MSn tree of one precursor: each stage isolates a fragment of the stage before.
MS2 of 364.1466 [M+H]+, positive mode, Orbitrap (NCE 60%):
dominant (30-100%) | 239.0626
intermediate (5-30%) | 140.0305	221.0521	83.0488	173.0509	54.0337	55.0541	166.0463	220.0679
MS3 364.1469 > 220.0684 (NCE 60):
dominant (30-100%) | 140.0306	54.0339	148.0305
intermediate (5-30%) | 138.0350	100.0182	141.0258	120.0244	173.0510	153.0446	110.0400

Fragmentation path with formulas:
C18H20F2N3O3+ -(C7H12O3)-> C11H8F2N3+
{"formula": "C18H19F2N3O3", "smiles": "Cc1cn(-c2c(F)cccc2F)nc1C(=O)N1CCOCC12CCOC2"}
